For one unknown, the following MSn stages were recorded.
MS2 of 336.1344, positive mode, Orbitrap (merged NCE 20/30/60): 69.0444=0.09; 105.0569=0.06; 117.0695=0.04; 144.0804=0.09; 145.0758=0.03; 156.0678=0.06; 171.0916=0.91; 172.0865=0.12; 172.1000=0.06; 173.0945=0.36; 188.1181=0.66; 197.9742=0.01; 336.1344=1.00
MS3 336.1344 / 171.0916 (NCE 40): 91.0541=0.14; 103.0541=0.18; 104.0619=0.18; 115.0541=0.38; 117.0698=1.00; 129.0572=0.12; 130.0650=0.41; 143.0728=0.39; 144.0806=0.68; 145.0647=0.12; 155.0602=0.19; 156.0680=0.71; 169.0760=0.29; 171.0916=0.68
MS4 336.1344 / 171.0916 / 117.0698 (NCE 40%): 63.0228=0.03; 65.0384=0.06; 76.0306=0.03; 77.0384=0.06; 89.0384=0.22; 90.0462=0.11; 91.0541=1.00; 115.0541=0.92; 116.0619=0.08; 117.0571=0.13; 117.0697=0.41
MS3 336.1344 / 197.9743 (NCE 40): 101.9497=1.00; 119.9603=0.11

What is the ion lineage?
C19H18N3O3+, minus C8H7NO3 gives C11H11N2+, minus C2H2N2 gives C9H9+
How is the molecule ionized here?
[M+H]+
Candidate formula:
C19H17N3O3
SMILES:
CC(NC(=O)c1ccccc1C(=O)O)c1ccc(-n2ccnc2)cc1
